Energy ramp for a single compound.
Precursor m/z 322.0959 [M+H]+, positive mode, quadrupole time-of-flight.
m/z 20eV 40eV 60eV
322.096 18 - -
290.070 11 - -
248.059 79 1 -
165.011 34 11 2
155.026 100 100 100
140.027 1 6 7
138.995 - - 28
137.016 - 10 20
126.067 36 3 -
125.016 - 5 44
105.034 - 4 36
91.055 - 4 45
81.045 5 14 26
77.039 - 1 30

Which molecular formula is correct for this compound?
C15H16ClN3O3
Assigned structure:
COC(=O)CC(NC(=O)Cn1cccn1)c1ccccc1Cl
